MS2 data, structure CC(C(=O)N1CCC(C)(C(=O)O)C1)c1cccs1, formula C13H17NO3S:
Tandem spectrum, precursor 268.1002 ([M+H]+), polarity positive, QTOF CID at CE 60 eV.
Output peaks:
strong (>30%): 111.027
medium (5-30%): 77.040 84.082 85.012
weak (<5%): 67.055 82.067 109.011
CCS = 157.1
